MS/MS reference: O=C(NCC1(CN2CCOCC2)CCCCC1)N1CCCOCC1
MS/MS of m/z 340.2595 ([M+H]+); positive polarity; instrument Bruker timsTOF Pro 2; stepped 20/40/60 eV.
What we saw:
#Product m/z,INTENSITY
88.0767,5.5
102.0923,2.9
109.1021,3.1
128.0716,10.1
239.1767,100.0
253.1921,7.3
340.2603,90.2
CCS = 179.8
